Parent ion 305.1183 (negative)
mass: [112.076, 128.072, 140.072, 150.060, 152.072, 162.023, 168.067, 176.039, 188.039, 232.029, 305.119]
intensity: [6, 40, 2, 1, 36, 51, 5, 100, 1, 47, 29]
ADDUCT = [M-H]-
CANDIDATE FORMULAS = C12H22N2O5S (+2.1 ppm), C15H19ClN4O (+2.7 ppm), C15H21F3OS (-3.1 ppm), C9H21ClF2N4O3 (-4.7 ppm); 41 CHNOPSFCl formulas within 10 ppm
FORMULA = C12H22N2O5S
PRECURSOR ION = C12H21N2O5S-
FRAGMENTS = 232.029 C8H10NO5S-; 176.039 C6H10NO3S-; 162.023 C5H8NO3S-; 152.072 C8H10NO2-; 128.072 C6H10NO2-
SMILES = CCN(CC)S(=O)(=O)CC(=O)N1CCC(C)(C(=O)O)C1
INSTRUMENT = Bruker timsTOF Pro 2
COLLISION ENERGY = 20 eV
CCS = 166.7
